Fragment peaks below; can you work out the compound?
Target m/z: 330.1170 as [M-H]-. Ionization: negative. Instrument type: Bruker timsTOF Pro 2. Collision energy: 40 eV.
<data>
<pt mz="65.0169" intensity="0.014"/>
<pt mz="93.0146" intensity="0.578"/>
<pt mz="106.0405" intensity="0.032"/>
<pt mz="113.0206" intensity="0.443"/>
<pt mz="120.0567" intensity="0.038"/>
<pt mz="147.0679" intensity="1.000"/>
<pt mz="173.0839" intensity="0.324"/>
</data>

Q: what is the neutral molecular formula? C16H15F2N5O. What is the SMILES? Cc1nnc(NCCNC(=O)c2ccc(F)cc2F)c(C#N)c1C. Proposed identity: N-{2-[(4-cyano-5,6-dimethylpyridazin-3-yl)amino]ethyl}-2,4-difluorobenzamide.
